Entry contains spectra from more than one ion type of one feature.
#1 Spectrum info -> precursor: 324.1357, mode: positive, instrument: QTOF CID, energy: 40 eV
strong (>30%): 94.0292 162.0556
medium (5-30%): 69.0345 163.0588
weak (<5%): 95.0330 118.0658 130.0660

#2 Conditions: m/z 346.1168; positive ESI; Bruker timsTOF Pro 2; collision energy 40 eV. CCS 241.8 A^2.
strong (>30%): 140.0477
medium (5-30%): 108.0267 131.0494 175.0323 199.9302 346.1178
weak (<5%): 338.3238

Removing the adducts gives 323.1284 from 324.1357 as [M+H]+; 323.1276 from 346.1168 as [M+Na]+.
formula: C18H17N3O3
fragments: from the [M+H]+ precursor, 162.0556 C9H8NO2+; 94.0292 C5H4NO+; 69.0345 C4H5O+
smiles: Cc1oc(-c2ccco2)nc1CN1c2ccccc2CC1C(N)=O
name: (2S)-1-{[2-(furan-2-yl)-5-methyl-1,3-oxazol-4-yl]methyl}-2,3-dihydro-1H-indole-2-carboxamide
